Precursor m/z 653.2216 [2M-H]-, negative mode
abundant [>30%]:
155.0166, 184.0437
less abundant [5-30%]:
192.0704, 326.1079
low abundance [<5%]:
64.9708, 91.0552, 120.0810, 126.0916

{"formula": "C15H21NO5S", "smiles": "Cc1c(C(=O)O)cccc1S(=O)(=O)N(C)C1CCC(O)CC1", "name": "2-methyl-3-{methyl[(1r,4r)-4-hydroxycyclohexyl]sulfamoyl}benzoic acid", "instrument": "Bruker timsTOF Pro 2", "collision_energy": "60 eV", "ccs": "241.5"}
